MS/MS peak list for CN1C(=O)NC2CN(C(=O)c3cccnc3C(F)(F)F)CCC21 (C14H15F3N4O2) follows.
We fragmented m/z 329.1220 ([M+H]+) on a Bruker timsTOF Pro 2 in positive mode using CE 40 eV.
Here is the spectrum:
major [>30%]:
146.0218 [C6H3F3N+] / 174.0169 [C7H3F3NO+]
moderate [5-30%]:
111.0558 [C5H7N2O+] / 183.0370
minor [<5%]:
82.0659 [C5H8N+] / 96.0252 / 96.0815 [C6H10N+] / 139.0873 / 218.0732 / 241.0728 [C12H9N4O2+] / 261.0790 [C12H10FN4O2+] / 309.1174 [C14H15F2N4O2+]
Ion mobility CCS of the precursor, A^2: 165.4
